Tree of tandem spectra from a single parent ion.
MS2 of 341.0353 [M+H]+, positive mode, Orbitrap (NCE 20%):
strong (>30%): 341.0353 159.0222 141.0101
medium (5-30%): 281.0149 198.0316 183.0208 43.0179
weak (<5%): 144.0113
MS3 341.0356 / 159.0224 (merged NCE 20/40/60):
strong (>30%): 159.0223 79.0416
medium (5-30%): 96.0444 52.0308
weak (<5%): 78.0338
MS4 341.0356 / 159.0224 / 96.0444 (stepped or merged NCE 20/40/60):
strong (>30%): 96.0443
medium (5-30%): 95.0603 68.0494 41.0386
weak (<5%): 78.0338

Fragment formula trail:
C14H14ClN2O4S+, minus C9H7ClO2 gives C5H7N2O2S+
Formula	C14H13ClN2O4S
Smiles	O=C(O)CC(NS(=O)(=O)c1cccnc1)c1cccc(Cl)c1
